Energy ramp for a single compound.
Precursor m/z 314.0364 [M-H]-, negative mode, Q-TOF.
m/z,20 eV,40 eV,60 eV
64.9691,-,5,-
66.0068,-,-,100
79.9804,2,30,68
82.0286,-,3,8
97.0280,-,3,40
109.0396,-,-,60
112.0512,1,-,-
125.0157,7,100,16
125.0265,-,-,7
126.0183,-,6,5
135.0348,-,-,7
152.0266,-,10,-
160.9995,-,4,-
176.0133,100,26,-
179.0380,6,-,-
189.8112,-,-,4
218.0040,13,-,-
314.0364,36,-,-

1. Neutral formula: C12H14ClN3O3S
2. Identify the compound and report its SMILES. S(=O)(=O)(NCCc1cccc(Cl)c1)c1c(N)noc1C
